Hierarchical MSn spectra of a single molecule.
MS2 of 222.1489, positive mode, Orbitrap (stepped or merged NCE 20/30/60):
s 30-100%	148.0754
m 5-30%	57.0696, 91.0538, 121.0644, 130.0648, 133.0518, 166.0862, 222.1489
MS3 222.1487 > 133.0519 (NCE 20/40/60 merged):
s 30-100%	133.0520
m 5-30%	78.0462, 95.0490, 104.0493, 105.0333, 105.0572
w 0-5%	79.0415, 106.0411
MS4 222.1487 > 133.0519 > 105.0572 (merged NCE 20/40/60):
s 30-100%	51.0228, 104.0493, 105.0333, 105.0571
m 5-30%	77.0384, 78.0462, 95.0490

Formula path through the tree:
C13H20NO2+ -(C5H13O)-> C8H7NO+ -(CO)-> C7H7N+
ADDUCT	[M+H-H2O]+
FORMULA	C13H21NO3
NAME	Salbutamol
SMILES	CC(C)(C)NCC(O)c1ccc(O)c(CO)c1
